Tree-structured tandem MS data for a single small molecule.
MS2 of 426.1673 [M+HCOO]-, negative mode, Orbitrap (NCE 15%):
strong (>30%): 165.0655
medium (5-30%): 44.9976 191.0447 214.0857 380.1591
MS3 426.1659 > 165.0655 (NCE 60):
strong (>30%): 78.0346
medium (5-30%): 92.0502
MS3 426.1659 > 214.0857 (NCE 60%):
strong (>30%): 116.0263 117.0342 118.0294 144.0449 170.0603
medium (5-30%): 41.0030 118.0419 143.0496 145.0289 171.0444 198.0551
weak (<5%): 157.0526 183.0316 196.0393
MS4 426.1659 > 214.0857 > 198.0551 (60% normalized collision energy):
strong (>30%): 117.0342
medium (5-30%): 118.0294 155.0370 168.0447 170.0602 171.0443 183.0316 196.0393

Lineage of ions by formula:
C22H24N3O6- -(C9H12N2O4)-> C13H12NO2- -(CH4)-> C12H8NO2-
Formula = C21H23N3O4
Smiles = COc1ccc(C2C(C(=O)NCc3ccncc3)OCC(=O)N2C2CC2)cc1
